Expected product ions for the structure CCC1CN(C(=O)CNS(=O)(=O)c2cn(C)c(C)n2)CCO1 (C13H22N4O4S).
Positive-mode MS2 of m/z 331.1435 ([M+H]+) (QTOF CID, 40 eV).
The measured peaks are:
abundant, over 30%:
159.023, 97.077 [C5H9N2+]
less abundant, 5 to 30%:
235.076 [C8H15N2O4S+], 188.050 [C6H10N3O2S+], 177.034, 143.028 [C5H7N2OS+], 116.108 [C6H14NO+], 101.018 [C3H5N2S+], 95.061 [C5H7N2+]
low abundance, up to 5%:
136.007, 126.092 [C7H12NO+], 115.034 [C4H7N2S+]
Ion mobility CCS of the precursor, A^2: 179.6
